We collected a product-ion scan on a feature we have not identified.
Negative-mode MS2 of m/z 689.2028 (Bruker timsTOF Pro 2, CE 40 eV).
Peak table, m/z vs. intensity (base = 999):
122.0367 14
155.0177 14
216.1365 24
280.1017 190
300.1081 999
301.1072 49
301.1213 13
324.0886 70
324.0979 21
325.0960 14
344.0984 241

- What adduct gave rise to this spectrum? [2M-H]-
- Which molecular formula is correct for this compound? C15H20FNO5S
- Report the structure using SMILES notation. Cc1cc(C(=O)O)c(F)c(S(=O)(=O)N2CC(C)C(C)(CO)C2)c1
